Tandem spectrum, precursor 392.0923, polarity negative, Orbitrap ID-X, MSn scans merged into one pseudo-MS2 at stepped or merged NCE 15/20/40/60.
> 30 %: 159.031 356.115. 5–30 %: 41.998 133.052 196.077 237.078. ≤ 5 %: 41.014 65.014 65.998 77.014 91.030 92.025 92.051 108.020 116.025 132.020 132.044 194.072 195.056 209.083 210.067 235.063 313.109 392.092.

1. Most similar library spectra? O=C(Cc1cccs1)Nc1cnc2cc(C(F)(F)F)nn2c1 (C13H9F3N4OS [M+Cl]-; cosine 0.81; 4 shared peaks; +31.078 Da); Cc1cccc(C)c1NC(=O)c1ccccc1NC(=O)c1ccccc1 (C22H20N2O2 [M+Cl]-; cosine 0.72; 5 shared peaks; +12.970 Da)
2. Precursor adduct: [M+Cl]-
3. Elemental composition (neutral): C20H15N5O2
4. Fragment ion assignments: 356.115 C20H14N5O2-, 237.078 C13H9N4O-, 196.077 C13H10NO-, 159.031 C7H3N4O-, 133.052 C6H5N4-
5. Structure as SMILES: c1ccc(C(=O)Nc2ccc3nncn3c2)cc1C(=O)Nc1ccccc1
